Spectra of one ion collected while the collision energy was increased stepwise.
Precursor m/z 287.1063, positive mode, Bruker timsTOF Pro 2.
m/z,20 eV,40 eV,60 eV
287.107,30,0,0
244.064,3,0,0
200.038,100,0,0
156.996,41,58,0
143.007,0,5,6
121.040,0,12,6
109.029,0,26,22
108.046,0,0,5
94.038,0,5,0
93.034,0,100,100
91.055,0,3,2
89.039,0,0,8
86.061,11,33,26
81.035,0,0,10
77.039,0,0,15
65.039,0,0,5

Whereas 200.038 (C8H10NO3S+) is the most intense fragment under gentle conditions, 93.034 (C6H5O+) prevails under harsh ones.
Adduct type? [M+H]+. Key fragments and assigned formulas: 200.038 C8H10NO3S+, 156.996 C6H5O3S+, 93.034 C6H5O+, 86.061 C4H8NO+, 77.039 C6H5+. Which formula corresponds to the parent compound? C12H18N2O4S. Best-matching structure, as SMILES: NCCOc1ccc(S(=O)(=O)N2CCOCC2)cc1. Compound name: 2-[4-(morpholine-4-sulfonyl)phenoxy]ethan-1-amine.
